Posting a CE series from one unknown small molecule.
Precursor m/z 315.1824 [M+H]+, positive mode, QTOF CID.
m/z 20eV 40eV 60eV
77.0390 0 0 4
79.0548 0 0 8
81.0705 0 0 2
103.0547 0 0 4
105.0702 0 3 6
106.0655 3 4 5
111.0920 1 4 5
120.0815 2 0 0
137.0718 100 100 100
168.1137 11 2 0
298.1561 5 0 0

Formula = C17H22N4O2
Smiles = Cc1nn(C)c(C)c1C(=O)N(C)C(CC(N)=O)c1ccccc1
Name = 3-[N-methyl-1-(1,3,5-trimethyl-1H-pyrazol-4-yl)formamido]-3-phenylpropanamide
